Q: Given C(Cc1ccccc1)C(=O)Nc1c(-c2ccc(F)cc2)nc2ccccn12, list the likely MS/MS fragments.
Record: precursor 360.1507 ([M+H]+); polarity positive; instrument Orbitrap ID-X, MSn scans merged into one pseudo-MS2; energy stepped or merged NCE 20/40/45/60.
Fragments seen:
360.1502 [100] <C22H19FN3O+> / 105.0697 [50] <C8H9+> / 228.0932 [25] <C13H11FN3+> / 91.0540 [23] <C7H7+> / 201.0822 [18] / 227.0854 [11] / 134.0399 [7] / 96.0442 [5]
